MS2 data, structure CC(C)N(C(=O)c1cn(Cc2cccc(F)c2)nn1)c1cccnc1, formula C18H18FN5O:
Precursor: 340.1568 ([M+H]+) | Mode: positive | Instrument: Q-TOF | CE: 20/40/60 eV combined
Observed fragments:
mass: 83.0297 rel: 72
mass: 105.0453 rel: 87
mass: 107.0606 rel: 148
mass: 109.0453 rel: 850 label: C7H6F+
mass: 119.0608 rel: 131 label: C7H7N2+
mass: 121.0404 rel: 233 label: C6H5N2O+
mass: 135.0559 rel: 375
mass: 135.0920 rel: 142 label: C8H11N2+
mass: 160.0513 rel: 80
mass: 161.0599 rel: 108
mass: 177.1030 rel: 288
mass: 188.0831 rel: 87 label: C10H10N3O+
mass: 203.0730 rel: 113 label: C10H8FN4+
mass: 203.1051 rel: 67
mass: 204.0582 rel: 168 label: C10H7FN3O+
mass: 242.1098 rel: 79
mass: 270.1039 rel: 216
mass: 298.1101 rel: 275 label: C15H13FN5O+
mass: 312.1513 rel: 93
mass: 340.1574 rel: 999 label: C18H19FN5O+
Ion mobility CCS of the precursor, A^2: 184.8
